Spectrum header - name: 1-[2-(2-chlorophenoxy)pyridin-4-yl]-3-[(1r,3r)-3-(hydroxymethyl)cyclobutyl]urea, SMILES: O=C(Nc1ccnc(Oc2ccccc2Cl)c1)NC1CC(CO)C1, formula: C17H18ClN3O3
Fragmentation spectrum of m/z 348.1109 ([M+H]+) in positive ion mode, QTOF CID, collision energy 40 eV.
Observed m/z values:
MZ 247.028 INT 28 <C12H8ClN2O2+>, MZ 221.048 INT 100 <C11H10ClN2O+>, MZ 211.051 INT 5, MZ 185.072 INT 18, MZ 93.046 INT 13.
